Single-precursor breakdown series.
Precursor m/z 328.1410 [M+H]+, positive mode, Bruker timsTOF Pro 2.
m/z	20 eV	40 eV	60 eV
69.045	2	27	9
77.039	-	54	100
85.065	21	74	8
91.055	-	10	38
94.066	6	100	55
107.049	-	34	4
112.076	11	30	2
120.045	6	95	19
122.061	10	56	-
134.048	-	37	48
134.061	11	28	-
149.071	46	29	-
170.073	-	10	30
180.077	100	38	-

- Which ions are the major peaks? 149.071 C8H9N2O+, 134.048 C5H4N5+, 107.049 C7H7O+, 91.055 C7H7+, 85.065 C5H9O+, 77.039 C6H5+
- What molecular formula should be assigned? C16H17N5O3
- Structure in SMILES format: COc1ccccc1-c1noc(-c2cn(CC3(C)COC3)nn2)n1
- Name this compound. 3-(2-methoxyphenyl)-5-{1-[(3-methyloxetan-3-yl)methyl]-1H-1,2,3-triazol-4-yl}-1,2,4-oxadiazole
